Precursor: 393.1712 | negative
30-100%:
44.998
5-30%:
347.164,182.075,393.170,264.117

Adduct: [M+HCOO]-
Candidate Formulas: C16H24N6OS (-0.7 ppm), C14H26FN4O3P (+1.0 ppm), C12H27ClF2N4O3 (-2.8 ppm); 24 CHNOPSFCl formulas within 5 ppm
Formula: C16H24N6OS
Smiles: Cn1ncnc1C1(O)CCN(c2nc(C3CCCCC3)ns2)CC1
Instrument: Orbitrap ID-X
Collision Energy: NCE 15
